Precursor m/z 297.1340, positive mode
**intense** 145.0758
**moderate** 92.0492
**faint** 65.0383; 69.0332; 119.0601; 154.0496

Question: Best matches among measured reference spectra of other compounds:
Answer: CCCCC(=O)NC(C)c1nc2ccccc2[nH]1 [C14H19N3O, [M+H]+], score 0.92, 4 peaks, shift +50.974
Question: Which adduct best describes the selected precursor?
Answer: [M+H]+
Question: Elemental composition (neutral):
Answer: C16H16N4O2
Question: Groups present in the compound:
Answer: amide, benzene ring, imidazole
Question: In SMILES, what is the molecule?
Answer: CC(NC(=O)c1cc(C2CC2)on1)c1nc2ccccc2[nH]1
Question: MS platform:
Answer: Orbitrap ID-X
Question: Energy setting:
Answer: 60% (normalized)
